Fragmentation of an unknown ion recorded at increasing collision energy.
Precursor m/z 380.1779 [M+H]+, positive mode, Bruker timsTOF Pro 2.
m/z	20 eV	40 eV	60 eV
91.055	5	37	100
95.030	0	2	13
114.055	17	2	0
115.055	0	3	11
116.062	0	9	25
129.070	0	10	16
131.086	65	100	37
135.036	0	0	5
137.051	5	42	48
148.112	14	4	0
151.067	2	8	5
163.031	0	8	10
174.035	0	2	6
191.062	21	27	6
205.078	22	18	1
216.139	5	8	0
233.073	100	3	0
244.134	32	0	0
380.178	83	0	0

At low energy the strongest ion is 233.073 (C12H10FN2O2+), but at high energy 91.055 (C7H7+) outgrows it.
{"fragments": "233.073 C12H10FN2O2+, 205.078 C11H10FN2O+, 191.062 C10H8FN2O+, 163.031 C8H4FN2O+, 148.112 C10H14N+, 137.051 C7H6FN2+, 131.086 C10H11+, 129.070 C10H9+", "formula": "C22H22FN3O2", "smiles": "O=C(CCCc1nc(-c2ccc(F)cc2)no1)N1CCC1Cc1ccccc1"}
